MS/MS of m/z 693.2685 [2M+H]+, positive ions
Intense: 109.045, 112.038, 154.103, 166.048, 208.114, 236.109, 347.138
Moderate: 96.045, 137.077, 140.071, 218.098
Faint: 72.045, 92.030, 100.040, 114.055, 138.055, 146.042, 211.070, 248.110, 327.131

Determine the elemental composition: C16H18F4N2O2. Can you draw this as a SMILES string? O=C(NCCCc1cccc(F)c1)C1CC(=O)N(CC(F)(F)F)C1. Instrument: Bruker timsTOF Pro 2. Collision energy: 60 eV. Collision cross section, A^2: 241.4.
